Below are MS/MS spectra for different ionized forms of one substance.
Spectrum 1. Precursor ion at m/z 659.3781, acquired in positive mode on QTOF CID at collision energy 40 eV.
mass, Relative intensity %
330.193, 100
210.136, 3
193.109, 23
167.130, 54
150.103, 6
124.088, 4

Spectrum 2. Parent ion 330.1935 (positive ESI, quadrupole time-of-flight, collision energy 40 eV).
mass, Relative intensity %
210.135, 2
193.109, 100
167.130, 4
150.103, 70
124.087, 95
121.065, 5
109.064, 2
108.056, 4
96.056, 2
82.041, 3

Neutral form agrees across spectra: 329.1854 from 659.3781 as [2M+H]+; 329.1862 from 330.1935 as [M+H]+.
Chemical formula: C17H23N5O2. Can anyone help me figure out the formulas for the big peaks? from the [M+H]+ precursor, 193.109 C9H13N4O+; 167.130 C8H15N4+; 150.103 C8H12N3+; 124.087 C6H10N3+; 121.065 C8H9O+. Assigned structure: CC(NC(=O)NC(C)c1nnc2n1CCCC2)c1cccc(O)c1.
